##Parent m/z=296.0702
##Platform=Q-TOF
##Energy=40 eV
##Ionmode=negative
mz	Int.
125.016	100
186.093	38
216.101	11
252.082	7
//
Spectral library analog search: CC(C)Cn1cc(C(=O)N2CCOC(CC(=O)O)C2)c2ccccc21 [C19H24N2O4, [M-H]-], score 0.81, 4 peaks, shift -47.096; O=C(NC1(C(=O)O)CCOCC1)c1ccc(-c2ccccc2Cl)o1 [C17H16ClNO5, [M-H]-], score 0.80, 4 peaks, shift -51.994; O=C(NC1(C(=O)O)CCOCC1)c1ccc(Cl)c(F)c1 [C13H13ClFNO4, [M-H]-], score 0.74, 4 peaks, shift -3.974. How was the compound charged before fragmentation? [M-H]-. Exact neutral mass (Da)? 297.0768. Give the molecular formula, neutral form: C14H16ClNO4. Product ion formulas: 252.082 C13H15ClNO2-, 216.101 C13H14NO2-, 186.093 C12H12NO-, 125.016 C7H6Cl-. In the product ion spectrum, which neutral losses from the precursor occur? CO2 (carbon dioxide) to 252.082. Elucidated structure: Cc1cc(C(=O)NC2(C(=O)O)CCOCC2)ccc1Cl. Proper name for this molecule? 4-(4-chloro-3-methylbenzamido)oxane-4-carboxylic acid.
